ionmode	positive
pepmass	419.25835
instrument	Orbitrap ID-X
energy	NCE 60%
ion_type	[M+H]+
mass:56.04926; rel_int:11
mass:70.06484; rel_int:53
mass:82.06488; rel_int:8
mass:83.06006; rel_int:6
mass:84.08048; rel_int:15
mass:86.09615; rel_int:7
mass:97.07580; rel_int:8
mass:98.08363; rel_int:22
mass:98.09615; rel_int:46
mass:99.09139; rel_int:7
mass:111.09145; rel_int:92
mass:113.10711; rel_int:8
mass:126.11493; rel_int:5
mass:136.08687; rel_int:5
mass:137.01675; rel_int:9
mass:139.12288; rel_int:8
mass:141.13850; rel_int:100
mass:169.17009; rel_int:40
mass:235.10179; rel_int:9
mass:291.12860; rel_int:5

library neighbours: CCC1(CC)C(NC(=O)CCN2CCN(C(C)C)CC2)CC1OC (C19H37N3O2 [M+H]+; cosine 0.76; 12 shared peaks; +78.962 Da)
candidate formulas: C19H36FN4O3P (+0.4 ppm), C21H34N6OS (-1.0 ppm), C13H36ClFN10S (-1.7 ppm), C25H35FO4 (-2.1 ppm), C23H34F4O2 (+3.8 ppm); 34 CHNOPSFCl formulas within 5 ppm
formula: C21H34N6OS
precursor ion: C21H35N6OS+
groups: tertiary amine, piperazine, thiophene
smiles: CC(C)N1CCN(CCCN2CCN(Cc3nc(-c4cccs4)no3)CC2)CC1
